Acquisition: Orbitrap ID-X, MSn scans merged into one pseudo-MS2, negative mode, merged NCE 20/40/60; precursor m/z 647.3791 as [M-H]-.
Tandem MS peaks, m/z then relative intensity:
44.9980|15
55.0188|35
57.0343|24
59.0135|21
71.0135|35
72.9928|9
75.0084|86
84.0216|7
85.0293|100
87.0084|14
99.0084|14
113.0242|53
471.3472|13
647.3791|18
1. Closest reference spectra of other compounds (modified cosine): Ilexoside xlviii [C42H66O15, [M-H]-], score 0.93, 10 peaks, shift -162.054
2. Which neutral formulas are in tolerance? C36H56O10 (-1.5 ppm), C30H60ClF3N4OS2 (+2.3 ppm), C27H53ClN10O6 (+4.0 ppm), C41H57FOS2 (+4.5 ppm); 194 CHNOPSFCl formulas within 5 ppm
3. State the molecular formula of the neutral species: C36H56O10
4. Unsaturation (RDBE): 9
5. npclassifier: Terpenoids / Triterpenoids / Oleanane triterpenoids
6. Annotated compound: Olean-12-en-28-oic acid, 3-(beta-D-glucopyranuronosyloxy)-23-hydroxy-, (3beta,5xi,9xi,18xi)-
7. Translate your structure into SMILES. CC1(C)CCC2(C(=O)O)CCC3(C)C(=CCC4C5(C)CCC(OC6OC(C(=O)O)C(O)C(O)C6O)C(C)(CO)C5CCC43C)C2C1
